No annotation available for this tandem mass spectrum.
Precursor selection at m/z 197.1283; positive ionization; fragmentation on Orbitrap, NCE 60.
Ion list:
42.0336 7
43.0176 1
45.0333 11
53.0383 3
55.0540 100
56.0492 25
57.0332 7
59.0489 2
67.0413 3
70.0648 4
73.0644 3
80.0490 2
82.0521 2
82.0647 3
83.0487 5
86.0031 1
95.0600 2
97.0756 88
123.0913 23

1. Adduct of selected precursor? [M+H]+
2. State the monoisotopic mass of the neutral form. 196.1212
3. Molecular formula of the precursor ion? C10H17N2O2+
4. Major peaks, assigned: 123.0913 C7H11N2+, 97.0756 C5H9N2+, 55.0540 C4H7+
5. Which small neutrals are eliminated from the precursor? C3H6O2 (C3H6O2 (methyl acetate or propionic acid)) to 123.0913
6. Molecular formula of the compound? C10H16N2O2
7. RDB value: 4
8. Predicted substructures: carboxylic acid, pyrazole
9. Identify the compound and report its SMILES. Cc1cc(C)n(C(C)C(C)C(=O)O)n1
